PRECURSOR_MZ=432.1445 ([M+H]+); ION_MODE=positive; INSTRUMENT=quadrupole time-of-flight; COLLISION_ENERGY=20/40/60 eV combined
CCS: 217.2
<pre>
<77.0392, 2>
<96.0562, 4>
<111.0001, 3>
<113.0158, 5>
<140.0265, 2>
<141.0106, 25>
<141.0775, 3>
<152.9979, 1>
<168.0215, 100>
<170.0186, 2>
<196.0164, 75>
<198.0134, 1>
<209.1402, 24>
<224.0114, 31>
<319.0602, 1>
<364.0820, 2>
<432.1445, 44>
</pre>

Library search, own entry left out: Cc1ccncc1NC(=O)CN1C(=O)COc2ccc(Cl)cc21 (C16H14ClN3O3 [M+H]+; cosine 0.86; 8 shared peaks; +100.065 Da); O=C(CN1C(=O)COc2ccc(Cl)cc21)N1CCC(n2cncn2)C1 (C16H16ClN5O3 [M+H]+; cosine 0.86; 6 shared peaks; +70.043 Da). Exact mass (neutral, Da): 431.1360. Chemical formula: C20H22ClN5O4. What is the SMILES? O=C(CN1C(=O)COc2ccc(Cl)cc21)Nc1cnn(CC(=O)NC2CCCC2)c1.
